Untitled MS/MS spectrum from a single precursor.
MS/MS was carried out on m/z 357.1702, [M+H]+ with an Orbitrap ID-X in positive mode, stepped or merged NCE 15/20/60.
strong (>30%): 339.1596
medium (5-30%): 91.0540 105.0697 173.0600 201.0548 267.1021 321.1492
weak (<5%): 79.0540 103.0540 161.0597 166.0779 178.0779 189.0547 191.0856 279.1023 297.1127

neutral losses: H2O (water) to 339.1596; H4O2 (two waters) to 321.1492
formula: C21H24O5
smiles: COc1cc(CCc2ccccc2)c(C(=O)O)c2c1CC(C(C)(C)O)O2
